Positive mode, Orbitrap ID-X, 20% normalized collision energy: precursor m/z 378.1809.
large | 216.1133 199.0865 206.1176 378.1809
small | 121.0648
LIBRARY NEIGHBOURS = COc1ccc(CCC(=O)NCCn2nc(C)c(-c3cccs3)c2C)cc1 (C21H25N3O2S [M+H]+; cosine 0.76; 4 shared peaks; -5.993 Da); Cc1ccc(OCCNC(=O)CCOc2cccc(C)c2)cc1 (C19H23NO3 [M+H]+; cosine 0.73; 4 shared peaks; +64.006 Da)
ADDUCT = [M+H]+
CANDIDATE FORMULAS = C22H23N3O3 (-0.8 ppm), C13H25FN7O3P (-1.1 ppm), C15H28FN5OS2 (+4.5 ppm); 33 CHNOPSFCl formulas within 5 ppm
FORMULA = C22H23N3O3
FRAGMENTS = 216.1133 C12H14N3O+, 206.1176 C12H16NO2+, 199.0865 C12H11N2O+
SMILES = COc1ccc(CCC(=O)NCCn2nc(-c3ccccc3)ccc2=O)cc1
